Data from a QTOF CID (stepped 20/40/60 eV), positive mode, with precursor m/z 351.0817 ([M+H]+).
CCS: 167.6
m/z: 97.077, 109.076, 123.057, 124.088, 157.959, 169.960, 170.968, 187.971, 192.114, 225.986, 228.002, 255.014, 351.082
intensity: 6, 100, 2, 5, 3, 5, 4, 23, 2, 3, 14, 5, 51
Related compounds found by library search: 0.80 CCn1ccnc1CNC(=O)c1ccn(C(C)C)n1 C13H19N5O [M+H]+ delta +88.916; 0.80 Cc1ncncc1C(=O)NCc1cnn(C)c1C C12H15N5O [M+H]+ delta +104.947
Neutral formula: C15H19BrN4O
Annotated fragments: 255.014 C10H12BrN2O+; 228.002 C9H11BrNO+; 187.971 C6H7BrNO+; 170.968 C6H6BrN+; 169.960 C6H5BrN+; 124.088 C6H10N3+; 109.076 C6H9N2+; 97.077 C5H9N2+
Q: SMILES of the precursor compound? n1cc(CNC2CCOC2c2cncc(Br)c2)c(C)n1C
Which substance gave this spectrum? (2R,3S)-2-(5-bromopyridin-3-yl)-N-[(1,5-dimethyl-1H-pyrazol-4-yl)methyl]oxolan-3-amine
